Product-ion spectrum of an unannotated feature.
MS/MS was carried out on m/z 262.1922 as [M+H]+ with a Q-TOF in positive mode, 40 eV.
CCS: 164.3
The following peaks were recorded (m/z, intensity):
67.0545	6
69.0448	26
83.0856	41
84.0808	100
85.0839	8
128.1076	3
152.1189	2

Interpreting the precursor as [M+H]+ gives M = 262.1922 - 1.0073, i.e. 261.1849 Da.
Accurate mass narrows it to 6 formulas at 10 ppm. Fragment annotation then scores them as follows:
C12H24FN3O2 -1.3 ppm, 95%
C15H23N3O +3.1 ppm, 95%
C13H28NO2P -3.2 ppm, 82%
C8H20FN9 +9.0 ppm, 95%
C12H27N3OS -9.8 ppm, 94%
Explained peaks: C15H23N3O ties C8H20FN9. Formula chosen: C15H23N3O (+3.1 ppm, RDBE 6).
Observed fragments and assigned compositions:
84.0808 C5H10N+, loss of C10H14N2O
83.0856 C6H11+, loss of C9H13N3O
69.0448 C3H5N2+, loss of C12H19NO
67.0545 C5H7+, loss of C10H17N3O
Solution: N-[2-(1H-imidazol-1-yl)cyclopentyl]cyclohexanecarboxamide (C15H23N3O), SMILES O=C(NC1CCCC1n1ccnc1)C1CCCCC1.
